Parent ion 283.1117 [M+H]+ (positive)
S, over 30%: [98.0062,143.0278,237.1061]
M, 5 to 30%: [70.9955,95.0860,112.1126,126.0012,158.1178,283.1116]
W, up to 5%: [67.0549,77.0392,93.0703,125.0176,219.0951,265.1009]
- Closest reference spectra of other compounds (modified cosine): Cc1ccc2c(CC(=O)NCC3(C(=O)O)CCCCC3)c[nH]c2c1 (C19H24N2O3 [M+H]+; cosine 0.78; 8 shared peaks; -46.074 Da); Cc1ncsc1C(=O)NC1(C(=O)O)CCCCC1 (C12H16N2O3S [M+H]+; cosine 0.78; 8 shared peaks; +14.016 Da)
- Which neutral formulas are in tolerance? C10H19FN2O4S (-1.9 ppm), C13H18N2O3S (+2.2 ppm), C14H11FN6 (+5.3 ppm), C9H18N2O8 (-6.7 ppm), C15H19ClO3 (+7.6 ppm); 30 CHNOPSFCl formulas within 10 ppm
- Chemical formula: C13H18N2O3S
- Give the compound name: 2-cyclohexyl-2-[2-(1,3-thiazol-4-yl)acetamido]acetic acid
- Assigned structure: O=C(Cc1cscn1)NC(C(=O)O)C1CCCCC1
- Instrument: Bruker timsTOF Pro 2
- CE: stepped 20/40/60 eV
- Collision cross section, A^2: 170.1
